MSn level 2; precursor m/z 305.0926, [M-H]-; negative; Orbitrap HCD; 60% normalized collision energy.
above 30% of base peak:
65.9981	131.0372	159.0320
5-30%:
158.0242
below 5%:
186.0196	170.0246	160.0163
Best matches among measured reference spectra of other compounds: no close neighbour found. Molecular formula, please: C18H14N2O3. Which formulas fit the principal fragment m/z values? 186.0196 C10H4NO3-, 170.0246 C10H4NO2-, 160.0163 C9H4O3-, 159.0320 C9H5NO2-, 158.0242 C9H4NO2-, 131.0372 C8H5NO-. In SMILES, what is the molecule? N#CC(=Cc1ccc(O)c(O)c1)C(=O)N1CCc2ccccc21. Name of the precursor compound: Tyrphostin AG 528.
